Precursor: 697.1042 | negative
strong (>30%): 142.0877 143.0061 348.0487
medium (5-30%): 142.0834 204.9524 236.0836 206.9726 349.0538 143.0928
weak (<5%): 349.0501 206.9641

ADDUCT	[2M-H]-
FORMULA	C14H17ClFNO4S
SMILES	Fc1cccc(Cl)c1CS(=O)(=O)N1CCC(C(=O)O)C(C)C1
INSTRUMENT	Bruker timsTOF Pro 2
COLLISION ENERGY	60 eV
CCS	241.8
